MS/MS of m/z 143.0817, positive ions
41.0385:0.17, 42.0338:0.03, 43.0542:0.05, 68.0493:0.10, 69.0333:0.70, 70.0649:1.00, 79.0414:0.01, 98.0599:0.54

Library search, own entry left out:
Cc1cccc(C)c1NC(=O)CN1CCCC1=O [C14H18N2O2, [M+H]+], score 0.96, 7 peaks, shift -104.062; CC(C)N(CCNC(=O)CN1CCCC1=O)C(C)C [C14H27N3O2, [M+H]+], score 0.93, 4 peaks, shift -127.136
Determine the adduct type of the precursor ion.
[M+H]+
Molecule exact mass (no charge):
142.0742
Provide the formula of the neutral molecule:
C6H10N2O2
Superclass/class:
Carboxylic acids and derivatives / Amino acids, peptides, and analogues
Predicted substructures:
amide, lactam
Enter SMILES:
NC(=O)CN1CCCC1=O
Title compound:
piracetam
MS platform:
Orbitrap ID-X
Collision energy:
NCE 60%
